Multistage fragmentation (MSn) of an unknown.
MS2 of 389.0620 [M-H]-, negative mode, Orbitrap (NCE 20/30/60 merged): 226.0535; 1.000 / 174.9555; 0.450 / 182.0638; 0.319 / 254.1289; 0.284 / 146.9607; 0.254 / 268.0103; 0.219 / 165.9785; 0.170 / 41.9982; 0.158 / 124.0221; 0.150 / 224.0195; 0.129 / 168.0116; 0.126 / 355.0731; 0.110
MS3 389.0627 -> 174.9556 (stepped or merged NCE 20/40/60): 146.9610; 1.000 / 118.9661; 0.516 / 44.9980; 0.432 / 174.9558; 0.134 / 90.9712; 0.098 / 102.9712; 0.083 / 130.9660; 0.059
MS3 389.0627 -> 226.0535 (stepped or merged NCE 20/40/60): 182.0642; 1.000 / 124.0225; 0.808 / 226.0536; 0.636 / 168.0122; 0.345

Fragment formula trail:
C18H17N2O4S2- -(C10H16NO4)-> C8HNS2-
C18H17N2O4S2- -(C8H5NOS)-> C10H12NO3S-
1. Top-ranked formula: C18H18N2O4S2
2. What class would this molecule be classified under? Organoheterocyclic compounds > Thienopyrans
3. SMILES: CC1(C)Cc2c(sc(NC(=S)NC(=O)c3ccccc3)c2C(=O)O)CO1
